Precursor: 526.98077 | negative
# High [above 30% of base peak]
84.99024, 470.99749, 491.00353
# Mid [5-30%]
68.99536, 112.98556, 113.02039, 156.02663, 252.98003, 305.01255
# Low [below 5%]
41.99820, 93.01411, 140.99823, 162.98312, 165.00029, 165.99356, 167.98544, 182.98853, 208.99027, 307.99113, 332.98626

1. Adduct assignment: [M+Cl]-
2. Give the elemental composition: C17H9ClF8N2O4
3. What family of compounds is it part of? Benzenoids > Phenol ethers
4. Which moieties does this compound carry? amide, imide, urea, benzene ring, trifluoromethyl, aryl fluoride, aryl chloride
5. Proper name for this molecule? Novaluron
6. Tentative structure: O=C(NC(=O)c1c(F)cccc1F)Nc1ccc(OC(F)(F)C(F)OC(F)(F)F)c(Cl)c1
7. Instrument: Orbitrap ID-X
8. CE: merged NCE 15/20/60
